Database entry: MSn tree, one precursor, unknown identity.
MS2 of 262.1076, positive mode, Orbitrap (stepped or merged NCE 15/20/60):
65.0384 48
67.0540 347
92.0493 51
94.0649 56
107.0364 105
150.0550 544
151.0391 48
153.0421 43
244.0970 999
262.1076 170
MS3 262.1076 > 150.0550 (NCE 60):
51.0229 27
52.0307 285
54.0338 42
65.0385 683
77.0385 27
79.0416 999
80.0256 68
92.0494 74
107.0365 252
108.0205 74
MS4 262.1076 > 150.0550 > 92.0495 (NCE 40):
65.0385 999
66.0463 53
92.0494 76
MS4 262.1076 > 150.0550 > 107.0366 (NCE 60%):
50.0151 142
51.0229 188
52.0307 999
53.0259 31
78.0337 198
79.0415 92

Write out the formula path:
C14H16NO4+ -(C6H8O2)-> C8H8NO2+ -(C2H2O2)-> C6H6N+
C14H16NO4+ -(C6H8O2)-> C8H8NO2+ -(C2H3O)-> C6H5NO+
Note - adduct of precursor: [M+H]+. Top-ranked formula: C14H15NO4. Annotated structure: COc1cc(NC(=O)C2CC=CC2)ccc1C(=O)O. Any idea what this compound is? 4-(cyclopent-3-ene-1-amido)-2-methoxybenzoic acid.
